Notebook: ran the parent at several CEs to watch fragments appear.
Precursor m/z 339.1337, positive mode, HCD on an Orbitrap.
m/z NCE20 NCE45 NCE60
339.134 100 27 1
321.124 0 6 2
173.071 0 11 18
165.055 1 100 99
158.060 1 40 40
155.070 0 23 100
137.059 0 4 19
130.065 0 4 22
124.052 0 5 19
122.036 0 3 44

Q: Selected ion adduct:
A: [M+H]+
Q: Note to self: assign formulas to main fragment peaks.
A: 173.071 C10H9N2O+; 165.055 C9H9O3+; 158.060 C10H8NO+; 137.059 C8H9O2+; 130.065 C9H8N+; 124.052 C7H8O2+; 122.036 C7H6O2+
Q: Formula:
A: C19H18N2O4
Q: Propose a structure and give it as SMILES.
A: N(Cc1cncc(-c2ccco2)c1)C(=O)c1cc(OC)cc(OC)c1
